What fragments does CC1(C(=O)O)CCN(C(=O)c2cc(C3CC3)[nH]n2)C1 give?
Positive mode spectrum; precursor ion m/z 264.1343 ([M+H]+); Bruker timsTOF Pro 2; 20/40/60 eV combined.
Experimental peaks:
77.039   19%; 84.081   9%; 112.076   5%; 130.087   7%; 135.056   100%; 218.130   28%; 246.124   3%; 264.135   72%
Ion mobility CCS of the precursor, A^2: 160.9
